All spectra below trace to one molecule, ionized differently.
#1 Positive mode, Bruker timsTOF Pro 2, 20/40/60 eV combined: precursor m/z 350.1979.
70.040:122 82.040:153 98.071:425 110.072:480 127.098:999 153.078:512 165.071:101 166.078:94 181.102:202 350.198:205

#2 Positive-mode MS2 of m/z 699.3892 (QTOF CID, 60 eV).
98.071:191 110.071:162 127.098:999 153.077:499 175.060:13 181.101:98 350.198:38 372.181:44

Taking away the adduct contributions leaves 349.1906 from 350.1979 as [M+H]+, 349.1910 from 699.3892 as [2M+H]+.
Formula: C20H23N5O
Fragments: from the [M+H]+ precursor, 181.102 C14H13+; 153.078 C6H9N4O+; 127.098 C5H11N4+; 110.072 C5H8N3+; 98.071 C4H8N3+
Smiles: CCn1cnnc1CNC(=O)NCc1cccc(-c2cccc(C)c2)c1
